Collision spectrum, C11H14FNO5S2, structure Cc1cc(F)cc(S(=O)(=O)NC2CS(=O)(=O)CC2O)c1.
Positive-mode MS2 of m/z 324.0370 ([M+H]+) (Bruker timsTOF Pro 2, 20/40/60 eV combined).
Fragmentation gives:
Intense: m/z 134.028 [C4H8NO2S+], 109.045 [C7H6F+]
Moderate: m/z 324.037 [C11H15FNO5S2+], 173.007 [C7H6FO2S+], 83.030, 70.066 [C4H8N+]
Faint: m/z 137.052, 89.039
